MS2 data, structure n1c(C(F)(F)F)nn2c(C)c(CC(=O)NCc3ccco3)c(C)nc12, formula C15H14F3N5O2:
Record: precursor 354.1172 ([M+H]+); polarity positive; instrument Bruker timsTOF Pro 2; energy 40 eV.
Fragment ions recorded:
81.034 48 C5H5O+
161.083 4 C8H9N4+
204.088 4 C9H10N5O+
209.063 10 C9H7F2N4+
229.070 100 C9H8F3N4+
237.059 2
257.065 25 C10H8F3N4O+
258.062 8 C9H7F3N5O+
273.083 2
274.091 7 C10H11F3N5O+
286.090 4 C14H10F2N5+
354.117 16 C15H15F3N5O2+
